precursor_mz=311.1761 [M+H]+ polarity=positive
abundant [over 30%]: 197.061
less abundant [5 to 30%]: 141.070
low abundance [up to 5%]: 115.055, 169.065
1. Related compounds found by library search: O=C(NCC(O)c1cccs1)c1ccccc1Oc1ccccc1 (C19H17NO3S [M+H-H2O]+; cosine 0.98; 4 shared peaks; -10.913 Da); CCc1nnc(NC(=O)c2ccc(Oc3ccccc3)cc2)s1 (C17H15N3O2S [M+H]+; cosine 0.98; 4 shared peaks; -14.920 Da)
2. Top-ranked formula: C19H22N2O2
3. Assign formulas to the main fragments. 197.061 C13H9O2+, 169.065 C12H9O+, 141.070 C11H9+
4. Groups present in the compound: amide, tertiary amine, benzene ring
5. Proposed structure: CN1CCCN(C(=O)c2ccc(Oc3ccccc3)cc2)CC1
6. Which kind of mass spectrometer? Bruker timsTOF Pro 2
7. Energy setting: 40 eV
8. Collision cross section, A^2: 181.7
